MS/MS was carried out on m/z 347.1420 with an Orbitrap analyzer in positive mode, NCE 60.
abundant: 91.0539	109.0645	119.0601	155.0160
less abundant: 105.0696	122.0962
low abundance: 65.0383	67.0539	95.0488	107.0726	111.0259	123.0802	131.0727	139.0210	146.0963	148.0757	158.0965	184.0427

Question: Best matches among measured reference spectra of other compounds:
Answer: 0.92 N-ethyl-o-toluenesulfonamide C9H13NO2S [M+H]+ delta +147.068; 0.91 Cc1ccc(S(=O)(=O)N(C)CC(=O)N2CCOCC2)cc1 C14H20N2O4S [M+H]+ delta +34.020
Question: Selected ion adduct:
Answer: [M+H]+
Question: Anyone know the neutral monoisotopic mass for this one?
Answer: 346.1351
Question: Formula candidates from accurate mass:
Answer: C10H18N8O6 (-0.6 ppm), C18H22N2O3S (-1.1 ppm), C9H24FN6O3PS (-1.4 ppm), C8H18ClF3N10 (-2.7 ppm), C20H23ClO3 (+3.3 ppm); 39 CHNOPSFCl formulas within 5 ppm
Question: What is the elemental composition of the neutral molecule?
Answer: C18H22N2O3S
Question: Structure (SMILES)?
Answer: Cc1ccc(S(=O)(=O)NCCC(=O)Nc2c(C)cccc2C)cc1
